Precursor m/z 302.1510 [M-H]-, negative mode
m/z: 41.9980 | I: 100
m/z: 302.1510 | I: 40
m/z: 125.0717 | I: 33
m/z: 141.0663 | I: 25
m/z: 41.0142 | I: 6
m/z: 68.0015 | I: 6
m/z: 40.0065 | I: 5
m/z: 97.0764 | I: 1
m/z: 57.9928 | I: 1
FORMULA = C16H21N3O3
FRAGMENTS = 68.0015 C2N2O-; 41.9980 CNO-; 41.0142 CHN2-; 40.0065 CN2-
NAME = N-[4-(4-ethoxy-3-methylphenyl)-1,2,5-oxadiazol-3-yl]pentanamide
SMILES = c1cc(-c2nonc2NC(=O)CCCC)cc(C)c1OCC
INSTRUMENT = Orbitrap ID-X, MSn scans merged into one pseudo-MS2
COLLISION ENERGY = merged NCE 20/30/40/60
